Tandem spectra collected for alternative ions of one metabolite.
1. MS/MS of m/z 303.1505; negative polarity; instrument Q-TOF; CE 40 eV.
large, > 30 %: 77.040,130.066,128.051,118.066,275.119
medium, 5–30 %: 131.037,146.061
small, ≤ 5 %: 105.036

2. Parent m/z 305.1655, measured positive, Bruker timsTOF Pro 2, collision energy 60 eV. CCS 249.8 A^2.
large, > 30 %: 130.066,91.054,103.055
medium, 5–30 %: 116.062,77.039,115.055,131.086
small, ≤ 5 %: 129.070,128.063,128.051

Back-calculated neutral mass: 304.1578 from 303.1505 as [M-H]-, 304.1582 from 305.1655 as [M+H]+.
Question: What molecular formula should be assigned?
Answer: C20H20N2O
Question: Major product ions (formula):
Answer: from the [M+H]+ precursor, 130.066 C9H8N+; 116.062 C9H8+; 103.055 C8H7+; 91.054 C7H7+; 77.039 C6H5+
Question: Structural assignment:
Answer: O=C(Cc1c[nH]c2ccccc12)NC1(c2ccccc2)CCC1
